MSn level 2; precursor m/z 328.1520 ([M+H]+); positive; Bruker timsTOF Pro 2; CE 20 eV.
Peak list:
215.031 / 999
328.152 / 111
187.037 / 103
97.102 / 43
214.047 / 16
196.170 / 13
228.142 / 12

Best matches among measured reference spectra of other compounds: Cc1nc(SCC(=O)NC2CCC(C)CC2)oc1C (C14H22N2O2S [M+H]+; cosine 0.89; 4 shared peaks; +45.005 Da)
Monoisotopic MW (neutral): 327.1439
Which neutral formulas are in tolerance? C15H17N7O2 (+1.1 ppm), C15H25N3OS2 (+2.5 ppm), C12H21N7O2S (-9.2 ppm); 41 CHNOPSFCl formulas within 10 ppm
Identify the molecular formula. C15H25N3OS2
Detected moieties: amide; thioether
Annotated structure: Cc1nnc(SC(C(=O)NC2CCCCCC2)C(C)C)s1
